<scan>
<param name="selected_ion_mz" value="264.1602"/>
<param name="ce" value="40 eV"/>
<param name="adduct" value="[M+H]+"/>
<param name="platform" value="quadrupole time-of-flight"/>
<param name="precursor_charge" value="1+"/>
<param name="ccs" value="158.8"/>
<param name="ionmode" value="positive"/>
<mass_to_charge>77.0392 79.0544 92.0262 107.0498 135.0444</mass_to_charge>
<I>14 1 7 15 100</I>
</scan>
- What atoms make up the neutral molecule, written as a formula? C15H21NO3
- What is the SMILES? COc1ccc(C(=O)N2CCCC(C)C2CO)cc1
